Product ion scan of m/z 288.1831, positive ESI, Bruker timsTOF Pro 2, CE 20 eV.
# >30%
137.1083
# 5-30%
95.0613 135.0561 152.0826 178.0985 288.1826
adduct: [M+H]+
candidate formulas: C7H23ClFN9 (+3.2 ppm), C9H23F2N5O3 (-3.7 ppm), C15H21N5O (+4.2 ppm), C12H25N5OS (-7.5 ppm); 10 CHNOPSFCl formulas within 10 ppm
formula: C15H21N5O
smiles: CC(NC(=O)c1cc2n(n1)CCC2)c1cnn(C(C)C)c1
